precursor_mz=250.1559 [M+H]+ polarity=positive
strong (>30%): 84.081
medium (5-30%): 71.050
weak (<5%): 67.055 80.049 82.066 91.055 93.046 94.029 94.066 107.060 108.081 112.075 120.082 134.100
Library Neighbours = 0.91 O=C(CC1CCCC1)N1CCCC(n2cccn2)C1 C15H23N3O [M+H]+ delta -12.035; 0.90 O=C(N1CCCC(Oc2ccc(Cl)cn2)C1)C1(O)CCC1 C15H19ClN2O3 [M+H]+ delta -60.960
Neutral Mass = 249.1477
Formula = C13H19N3O2
Name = 1-(oxolane-2-carbonyl)-3-(1H-pyrazol-1-yl)piperidine
Smiles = O=C(C1CCCO1)N1CCCC(n2cccn2)C1
Instrument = Bruker timsTOF Pro 2
Collision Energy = 60 eV
